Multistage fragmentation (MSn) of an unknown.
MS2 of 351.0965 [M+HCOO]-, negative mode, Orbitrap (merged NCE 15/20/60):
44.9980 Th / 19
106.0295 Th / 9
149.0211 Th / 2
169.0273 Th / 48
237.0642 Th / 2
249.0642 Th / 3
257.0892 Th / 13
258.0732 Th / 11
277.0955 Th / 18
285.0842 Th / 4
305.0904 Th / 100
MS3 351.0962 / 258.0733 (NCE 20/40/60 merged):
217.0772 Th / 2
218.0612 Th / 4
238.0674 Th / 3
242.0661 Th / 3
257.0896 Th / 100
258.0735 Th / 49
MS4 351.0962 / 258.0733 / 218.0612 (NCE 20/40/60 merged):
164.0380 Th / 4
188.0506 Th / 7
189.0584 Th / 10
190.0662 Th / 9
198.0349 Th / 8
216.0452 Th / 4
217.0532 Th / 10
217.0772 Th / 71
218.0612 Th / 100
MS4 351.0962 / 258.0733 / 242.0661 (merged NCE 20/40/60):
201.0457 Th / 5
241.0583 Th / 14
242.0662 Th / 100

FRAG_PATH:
C17H14F3N2O3-, minus C2H4FNO2 gives C15H10F2NO-, minus F2H2 gives C15H8NO-
formula: C16H13F3N2O
smiles: N#CC1(CC(=O)NCC#Cc2ccc(C(F)(F)F)cc2)CC1
